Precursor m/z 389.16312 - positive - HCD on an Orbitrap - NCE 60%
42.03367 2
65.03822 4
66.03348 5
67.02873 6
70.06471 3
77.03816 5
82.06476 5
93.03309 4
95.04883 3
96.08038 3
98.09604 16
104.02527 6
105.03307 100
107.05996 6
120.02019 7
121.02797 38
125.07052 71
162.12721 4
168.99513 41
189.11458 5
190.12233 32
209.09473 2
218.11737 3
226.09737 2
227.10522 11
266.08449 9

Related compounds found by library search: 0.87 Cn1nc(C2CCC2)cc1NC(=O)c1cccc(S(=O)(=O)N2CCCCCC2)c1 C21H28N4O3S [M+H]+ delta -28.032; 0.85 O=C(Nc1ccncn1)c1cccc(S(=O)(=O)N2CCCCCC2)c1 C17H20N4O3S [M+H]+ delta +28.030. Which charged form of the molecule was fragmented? [M+H]+. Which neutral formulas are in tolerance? C20H17FN8 (-0.5 ppm), C19H24N4O3S (-2.8 ppm), C15H26F2O9 (+3.5 ppm); 55 CHNOPSFCl formulas within 5 ppm. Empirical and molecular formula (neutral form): C19H24N4O3S. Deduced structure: Cc1cc(C)nc(NC(=O)c2cccc(S(=O)(=O)N3CCCCCC3)c2)n1.
